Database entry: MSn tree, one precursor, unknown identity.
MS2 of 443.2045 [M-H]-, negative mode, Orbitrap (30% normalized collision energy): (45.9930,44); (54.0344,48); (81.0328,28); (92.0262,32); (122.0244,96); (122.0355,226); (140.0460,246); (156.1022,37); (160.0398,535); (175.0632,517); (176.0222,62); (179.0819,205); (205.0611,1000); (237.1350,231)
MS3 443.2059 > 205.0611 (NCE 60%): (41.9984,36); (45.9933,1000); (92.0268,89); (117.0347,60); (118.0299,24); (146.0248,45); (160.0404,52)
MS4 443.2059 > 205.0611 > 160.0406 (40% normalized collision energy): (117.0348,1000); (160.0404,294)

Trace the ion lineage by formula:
C21H27N6O5- -(C11H18N4O2)-> C10H9N2O3- -(CH3NO)-> C9H6NO2-
- what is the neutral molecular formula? C21H28N6O5
- Output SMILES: CCC(NC(=O)Nc1cnn(CC(=O)N2CC(C)OC(C)C2)c1)c1cccc([N+](=O)[O-])c1
